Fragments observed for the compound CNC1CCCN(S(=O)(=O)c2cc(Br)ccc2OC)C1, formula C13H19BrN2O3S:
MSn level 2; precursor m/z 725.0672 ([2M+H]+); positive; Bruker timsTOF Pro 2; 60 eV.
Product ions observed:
strong (>30%): 84.0782 98.0612 98.0960 [C6H12N+] 248.9207 [C7H6BrO3S+]
Collision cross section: 246.6
